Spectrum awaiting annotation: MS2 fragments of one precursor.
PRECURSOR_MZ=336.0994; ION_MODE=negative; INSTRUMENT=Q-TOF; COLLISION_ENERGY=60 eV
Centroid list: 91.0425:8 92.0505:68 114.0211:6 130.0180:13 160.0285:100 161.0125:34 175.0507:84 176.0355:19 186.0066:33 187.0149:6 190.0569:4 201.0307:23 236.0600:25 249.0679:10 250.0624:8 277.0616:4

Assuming [M-H]-, what neutral mass results? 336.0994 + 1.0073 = 337.1067 Da.
For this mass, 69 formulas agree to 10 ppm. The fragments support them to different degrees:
C18H15N3O4 +1.2 ppm, 99%
C13H18F3N3O2S -1.5 ppm, 100%
C10H19N5O6S +3.2 ppm, 100%
C12H16N7O3P +4.3 ppm, 100%
Result: C18H15N3O4 (+1.2 ppm, RDBE 13). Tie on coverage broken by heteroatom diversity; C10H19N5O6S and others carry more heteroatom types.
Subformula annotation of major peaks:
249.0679 C15H9N2O2-, loss of C3H5NO2
236.0600 C14H8N2O2-, loss of C4H6NO2
201.0307 C10H5N2O3-, loss of C8H9NO
186.0066 C9H2N2O3-, loss of C9H12NO
176.0355 C9H6NO3-, loss of C9H8N2O
175.0507 C9H7N2O2-, loss of C9H7NO2
160.0285 C8H4N2O2-, loss of C10H10NO2
130.0180 C7H2N2O-, loss of C11H12NO3
92.0505 C6H6N-, loss of C12H8N2O4
Interpreted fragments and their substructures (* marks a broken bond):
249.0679 *c1ccc(NC(=O)c2cccc(NC(C)=O)c2)cc1*
201.0307 *C(=O)Nc1ccc2c(c1)C(=O)N(C)C2=O
186.0066 *C(=O)Nc1ccc2c(c1)C(=O)N(*)C2=O
175.0507 *Nc1ccc2c(c1)C(=O)N(C)C2=O
So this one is 3-acetamido-N-(2-methyl-1,3-dioxo-2,3-dihydro-1H-isoindol-5-yl)benzamide, C18H15N3O4, with SMILES CC(=O)Nc1cccc(C(=O)Nc2ccc3c(c2)C(=O)N(C)C3=O)c1.
